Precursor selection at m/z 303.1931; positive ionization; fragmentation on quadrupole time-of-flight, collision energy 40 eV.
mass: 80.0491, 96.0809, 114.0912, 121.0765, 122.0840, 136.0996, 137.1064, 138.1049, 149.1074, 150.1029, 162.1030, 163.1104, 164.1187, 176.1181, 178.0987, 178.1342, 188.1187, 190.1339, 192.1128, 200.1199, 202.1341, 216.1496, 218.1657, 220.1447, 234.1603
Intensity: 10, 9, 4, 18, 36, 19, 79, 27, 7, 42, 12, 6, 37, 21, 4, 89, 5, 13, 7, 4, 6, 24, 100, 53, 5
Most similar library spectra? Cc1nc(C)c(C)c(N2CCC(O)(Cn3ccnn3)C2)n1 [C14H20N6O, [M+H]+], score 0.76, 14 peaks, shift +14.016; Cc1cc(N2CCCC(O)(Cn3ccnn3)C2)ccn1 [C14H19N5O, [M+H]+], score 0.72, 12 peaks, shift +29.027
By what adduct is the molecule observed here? [M+H]+
What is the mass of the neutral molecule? 302.1855
Empirical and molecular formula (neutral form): C15H22N6O
Fragment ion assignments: 220.1447 C12H18N3O+, 218.1657 C13H20N3+, 216.1496 C13H18N3+, 178.1342 C10H16N3+, 176.1181 C10H14N3+, 164.1187 C9H14N3+, 150.1029 C8H12N3+, 122.0840 C7H10N2+
Mass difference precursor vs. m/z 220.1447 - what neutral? C3H5N3
What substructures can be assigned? alcohol; piperidine; pyrimidine
Please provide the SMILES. Cc1nc(C)c(C)c(N2CCCC(O)(Cn3ccnn3)C2)n1
